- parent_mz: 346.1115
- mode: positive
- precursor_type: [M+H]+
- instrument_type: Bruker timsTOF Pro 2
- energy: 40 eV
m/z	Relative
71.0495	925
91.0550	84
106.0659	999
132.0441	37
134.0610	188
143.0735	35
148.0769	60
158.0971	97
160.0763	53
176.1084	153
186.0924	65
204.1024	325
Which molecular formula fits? C18H19NO4S. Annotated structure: N(C(=O)C1CCCO1)c1ccccc1CS(=O)(=O)c1ccccc1.
